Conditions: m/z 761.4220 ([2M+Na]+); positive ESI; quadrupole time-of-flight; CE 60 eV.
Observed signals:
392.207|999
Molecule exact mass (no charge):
369.2165
Deduce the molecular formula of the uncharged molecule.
C20H27N5O2
What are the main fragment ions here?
392.207 C20H27N5NaO2+
Rings/DBs:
10
